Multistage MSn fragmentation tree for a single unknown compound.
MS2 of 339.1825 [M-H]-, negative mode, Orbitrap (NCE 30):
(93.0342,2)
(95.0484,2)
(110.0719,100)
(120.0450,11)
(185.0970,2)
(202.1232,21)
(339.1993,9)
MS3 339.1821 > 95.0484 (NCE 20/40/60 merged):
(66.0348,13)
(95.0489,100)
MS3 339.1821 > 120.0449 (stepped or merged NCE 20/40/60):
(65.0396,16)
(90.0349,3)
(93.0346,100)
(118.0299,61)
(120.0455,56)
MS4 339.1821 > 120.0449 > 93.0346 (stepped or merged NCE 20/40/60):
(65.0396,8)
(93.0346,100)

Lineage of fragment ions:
C19H23N4O2- -(C15H18NO2)-> C4H5N3-
C19H23N4O2- -(C12H17N3O)-> C7H6NO- -(CHN)-> C6H5O-
Q: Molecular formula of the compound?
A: C19H24N4O2
Q: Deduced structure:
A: Cc1cc(NC(=O)NC2CC3(CCCC3)Oc3ccccc32)n(C)n1
